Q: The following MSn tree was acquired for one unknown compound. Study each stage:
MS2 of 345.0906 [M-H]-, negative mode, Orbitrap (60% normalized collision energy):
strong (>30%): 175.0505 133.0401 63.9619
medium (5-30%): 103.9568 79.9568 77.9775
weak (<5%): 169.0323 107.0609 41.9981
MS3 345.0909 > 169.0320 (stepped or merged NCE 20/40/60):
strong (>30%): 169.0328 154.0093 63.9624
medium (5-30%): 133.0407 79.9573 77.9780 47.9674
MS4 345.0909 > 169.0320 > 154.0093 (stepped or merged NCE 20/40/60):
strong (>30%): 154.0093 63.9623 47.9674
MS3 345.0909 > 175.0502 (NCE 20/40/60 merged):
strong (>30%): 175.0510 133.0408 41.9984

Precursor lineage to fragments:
C17H17N2O4S- -(C9H8N2O2)-> C8H9O2S- -(CH3)-> C7H6O2S-
C17H17N2O4S- -(C8H10O2S)-> C9H7N2O2-
Neutral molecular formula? C17H18N2O4S. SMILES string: CC(=O)Nc1cccc(NC(=O)CS(=O)(=O)Cc2ccccc2)c1.
